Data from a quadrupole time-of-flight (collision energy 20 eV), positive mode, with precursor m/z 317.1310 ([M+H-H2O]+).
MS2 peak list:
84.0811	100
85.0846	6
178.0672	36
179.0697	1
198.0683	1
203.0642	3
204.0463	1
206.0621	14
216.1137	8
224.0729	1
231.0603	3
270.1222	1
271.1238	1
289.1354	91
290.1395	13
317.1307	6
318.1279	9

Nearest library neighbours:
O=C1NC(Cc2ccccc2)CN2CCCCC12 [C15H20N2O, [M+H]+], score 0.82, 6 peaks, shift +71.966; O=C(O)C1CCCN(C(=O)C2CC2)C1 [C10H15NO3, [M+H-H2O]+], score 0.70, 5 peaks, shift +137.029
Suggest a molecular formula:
C17H19FN2O4
What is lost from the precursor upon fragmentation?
CO (carbon monoxide) to 289.1354
Which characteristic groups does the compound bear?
carboxylic acid, amide, lactam, benzene ring, aryl fluoride
Can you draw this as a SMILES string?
CC(C(=O)O)N(C(=O)C1CCN(c2ccc(F)cc2)C1=O)C1CC1
Compound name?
2-{N-cyclopropyl-1-[1-(4-fluorophenyl)-2-oxopyrrolidin-3-yl]formamido}propanoic acid
